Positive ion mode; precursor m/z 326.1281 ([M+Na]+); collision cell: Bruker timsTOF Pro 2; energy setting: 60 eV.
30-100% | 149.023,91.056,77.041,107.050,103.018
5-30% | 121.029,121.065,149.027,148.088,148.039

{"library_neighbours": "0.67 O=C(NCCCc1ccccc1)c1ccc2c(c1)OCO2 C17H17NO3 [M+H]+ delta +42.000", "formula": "C16H18FN3O2", "smiles": "CC(C)c1nnc(CCC(=O)N2CCc3ccc(F)cc32)o1", "name": "1-(6-fluoro-2,3-dihydro-1H-indol-1-yl)-3-[5-(propan-2-yl)-1,3,4-oxadiazol-2-yl]propan-1-one"}
